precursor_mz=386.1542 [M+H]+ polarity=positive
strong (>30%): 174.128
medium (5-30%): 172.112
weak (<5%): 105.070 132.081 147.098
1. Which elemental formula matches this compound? C20H23N3O3S
2. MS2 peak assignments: 174.128 C12H16N+, 172.112 C12H14N+, 132.081 C9H10N+
3. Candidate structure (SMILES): CC(NS(=O)(=O)Cc1noc2ccccc12)c1cccc(N2CCCC2)c1
4. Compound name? 1-(1,2-benzoxazol-3-yl)-N-{1-[3-(pyrrolidin-1-yl)phenyl]ethyl}methanesulfonamide
5. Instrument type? Bruker timsTOF Pro 2
6. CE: 40 eV
7. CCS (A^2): 186.6
